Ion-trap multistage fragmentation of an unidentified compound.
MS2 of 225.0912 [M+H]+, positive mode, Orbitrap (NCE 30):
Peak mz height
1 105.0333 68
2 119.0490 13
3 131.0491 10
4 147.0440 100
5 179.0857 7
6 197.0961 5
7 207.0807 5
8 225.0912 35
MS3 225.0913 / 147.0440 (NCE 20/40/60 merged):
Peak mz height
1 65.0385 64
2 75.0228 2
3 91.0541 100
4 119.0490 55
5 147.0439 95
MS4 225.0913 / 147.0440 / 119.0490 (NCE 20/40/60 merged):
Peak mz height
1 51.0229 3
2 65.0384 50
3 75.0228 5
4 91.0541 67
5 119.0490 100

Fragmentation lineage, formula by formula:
C15H13O2+, minus C6H6 gives C9H7O2+, minus CO gives C8H7O+
{"formula": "C15H12O2", "class": "Phenylpropanoids and polyketides > Linear 1,3-diarylpropanoids > Chalcones and dihydrochalcones", "smiles": "C(=O)(C=Cc1ccc(O)cc1)c1ccccc1", "name": "4-Hydroxychalcone"}
